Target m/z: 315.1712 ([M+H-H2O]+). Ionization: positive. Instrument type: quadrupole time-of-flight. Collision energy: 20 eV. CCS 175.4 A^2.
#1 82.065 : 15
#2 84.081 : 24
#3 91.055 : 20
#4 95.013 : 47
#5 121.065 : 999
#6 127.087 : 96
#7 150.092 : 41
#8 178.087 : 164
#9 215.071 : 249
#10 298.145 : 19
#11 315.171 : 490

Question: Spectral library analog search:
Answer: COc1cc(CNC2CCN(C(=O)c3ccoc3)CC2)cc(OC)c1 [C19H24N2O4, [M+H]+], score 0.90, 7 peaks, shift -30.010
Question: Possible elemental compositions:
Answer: C16H29O5P (-2.3 ppm), C18H24N2O4 (+2.7 ppm), C16H26F2N2OS (+3.3 ppm), C14H26FN4O2P (-9.8 ppm); 35 CHNOPSFCl formulas within 10 ppm
Question: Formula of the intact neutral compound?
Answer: C18H24N2O4
Question: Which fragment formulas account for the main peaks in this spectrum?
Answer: 178.087 C10H12NO2+; 150.092 C9H12NO+; 127.087 C6H11N2O+; 121.065 C8H9O+; 95.013 C5H3O2+
Question: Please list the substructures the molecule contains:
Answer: amide, tertiary amine, benzene ring, piperazine
Question: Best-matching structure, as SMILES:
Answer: O=C(C1COCCO1)N1CCN(Cc2ccc3c(c2)CCO3)CC1
